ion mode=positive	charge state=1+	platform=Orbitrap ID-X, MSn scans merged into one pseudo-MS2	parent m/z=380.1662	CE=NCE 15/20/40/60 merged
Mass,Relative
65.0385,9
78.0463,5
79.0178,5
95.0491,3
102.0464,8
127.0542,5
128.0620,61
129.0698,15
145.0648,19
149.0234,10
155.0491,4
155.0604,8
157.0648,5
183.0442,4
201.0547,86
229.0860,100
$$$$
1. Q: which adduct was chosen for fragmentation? [M+H]+
2. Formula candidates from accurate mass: C15H24ClF2N5O2 (+0.7 ppm), C20H23F2NO4 (-1.6 ppm), C18H22F5NO2 (+4.9 ppm), C18H31ClFNS2 (+4.9 ppm); 43 CHNOPSFCl formulas within 5 ppm
3. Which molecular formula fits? C20H23F2NO4
4. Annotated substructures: ester; alcohol; tertiary amine; benzene ring; piperidine; furan
5. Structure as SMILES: CCOC(=O)c1ccc(-c2ccc(CN3CCC(O)(C(F)F)CC3)o2)cc1
